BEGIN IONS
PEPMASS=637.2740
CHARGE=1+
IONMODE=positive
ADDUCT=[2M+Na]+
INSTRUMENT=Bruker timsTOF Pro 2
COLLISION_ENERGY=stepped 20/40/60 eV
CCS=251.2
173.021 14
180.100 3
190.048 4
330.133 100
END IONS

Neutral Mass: 307.1420
Formula: C16H21NO5
Fragments: 190.048 C8H9NNaO3+, 180.100 C8H15NNaO2+, 173.021 C8H6NaO3+
Name: 2-[1-(2-hydroxy-3-methoxybenzamido)cyclohexyl]acetic acid
Smiles: COc1cccc(C(=O)NC2(CC(=O)O)CCCCC2)c1O
